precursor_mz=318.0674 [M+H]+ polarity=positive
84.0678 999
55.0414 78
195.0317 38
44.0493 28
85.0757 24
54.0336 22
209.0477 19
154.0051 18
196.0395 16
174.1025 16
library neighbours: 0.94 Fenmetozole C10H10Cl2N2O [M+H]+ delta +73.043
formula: C12H16ClN3O3S
class: Sulfanilides
groups: aniline nitrogen, sulfonamide, benzene ring, aryl chloride
smiles: Cc1c(OCC2=NCCN2)ccc(Cl)c1NS(C)(=O)=O
name: Dabuzalgron
instrument: Orbitrap ID-X
collision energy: NCE 60
